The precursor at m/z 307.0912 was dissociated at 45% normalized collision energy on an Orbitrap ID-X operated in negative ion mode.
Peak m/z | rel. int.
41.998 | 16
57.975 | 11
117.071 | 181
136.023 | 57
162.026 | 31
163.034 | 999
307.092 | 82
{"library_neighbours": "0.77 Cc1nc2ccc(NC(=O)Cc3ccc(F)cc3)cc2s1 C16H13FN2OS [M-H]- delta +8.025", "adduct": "[M-H]-", "neutral_mass": "308.0983", "formula": "C18H16N2OS", "fragments": "163.034 C8H7N2S-; 136.023 C7H6NS-; 117.071 C9H9-", "groups": "amide; benzene ring; thiazole", "smiles": "c1ccc(C2CC2C(=O)Nc2nc3ccc(C)cc3s2)cc1"}
